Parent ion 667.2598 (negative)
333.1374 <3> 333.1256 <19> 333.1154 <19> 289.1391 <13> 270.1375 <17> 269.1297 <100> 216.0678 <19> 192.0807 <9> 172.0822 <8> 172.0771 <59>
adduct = [2M-H]-
neutral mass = 334.1329
formula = C17H19FN2O4
fragments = 333.1256 C17H18FN2O4-, 269.1297 C16H17N2O2-, 172.0771 C11H10NO-
rdbe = 9
groups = carboxylic acid, amide, benzene ring, piperidine, aryl fluoride
smiles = O=C(O)c1ccc(NC(=O)C2CCCN(C(=O)C3CC3)C2)c(F)c1
name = 4-(1-cyclopropanecarbonylpiperidine-3-amido)-3-fluorobenzoic acid
instrument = Bruker timsTOF Pro 2
collision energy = 60 eV
ccs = 258.3
